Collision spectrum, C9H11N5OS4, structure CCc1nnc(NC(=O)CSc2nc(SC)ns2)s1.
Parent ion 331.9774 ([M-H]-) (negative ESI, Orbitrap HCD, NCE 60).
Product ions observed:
Strong: 57.9751 [CNS-]; 153.0232; 162.9455 [C3H3N2S3-]; 170.9796
Medium: 66.0092
Weak: 72.9860; 97.9812 [C2N3S-]; 101.9472 [C2NS2-]; 128.0282 [C4H6N3S-]; 144.9892; 257.9936 [C7H8N5S3-]
